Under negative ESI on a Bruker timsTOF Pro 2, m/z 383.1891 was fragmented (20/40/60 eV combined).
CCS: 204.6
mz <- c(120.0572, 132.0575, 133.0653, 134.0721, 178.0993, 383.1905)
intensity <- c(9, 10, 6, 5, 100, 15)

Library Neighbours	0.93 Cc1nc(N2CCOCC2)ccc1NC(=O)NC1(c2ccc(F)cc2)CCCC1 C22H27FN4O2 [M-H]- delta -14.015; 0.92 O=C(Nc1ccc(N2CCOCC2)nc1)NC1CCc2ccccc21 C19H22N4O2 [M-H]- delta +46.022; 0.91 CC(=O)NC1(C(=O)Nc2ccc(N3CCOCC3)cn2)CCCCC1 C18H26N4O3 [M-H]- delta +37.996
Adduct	[M-H]-
Candidate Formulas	C21H25FN4O2 (+0.6 ppm), C17H30F2O7 (+1.1 ppm), C18H29FN4O2S (-8.2 ppm); 70 CHNOPSFCl formulas within 10 ppm
Formula	C21H25FN4O2
Groups	urea; benzene ring; pyridine; morpholine; aryl fluoride
Smiles	O=C(Nc1ccc(N2CCOCC2)nc1)NC1(c2ccc(F)cc2)CCCC1
